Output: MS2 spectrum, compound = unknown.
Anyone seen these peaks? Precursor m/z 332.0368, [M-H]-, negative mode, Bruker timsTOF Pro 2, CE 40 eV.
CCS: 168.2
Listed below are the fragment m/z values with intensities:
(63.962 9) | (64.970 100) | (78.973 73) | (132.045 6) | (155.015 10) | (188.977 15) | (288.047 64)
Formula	C13H16ClNO5S
Smiles	Cc1cccc(Cl)c1S(=O)(=O)N1CCOCC1CC(=O)O
